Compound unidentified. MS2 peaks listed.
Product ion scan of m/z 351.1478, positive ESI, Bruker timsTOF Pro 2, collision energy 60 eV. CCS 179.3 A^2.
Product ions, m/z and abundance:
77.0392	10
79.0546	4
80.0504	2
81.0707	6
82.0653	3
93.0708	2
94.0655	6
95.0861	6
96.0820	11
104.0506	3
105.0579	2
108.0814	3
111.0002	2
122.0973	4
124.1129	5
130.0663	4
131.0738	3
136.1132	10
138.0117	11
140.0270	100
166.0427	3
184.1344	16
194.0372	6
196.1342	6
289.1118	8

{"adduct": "[M+H]+", "formula": "C18H23ClN2O3", "smiles": "O=C(O)CCC1CCCN(C2CCN(c3ccccc3Cl)C2=O)C1"}
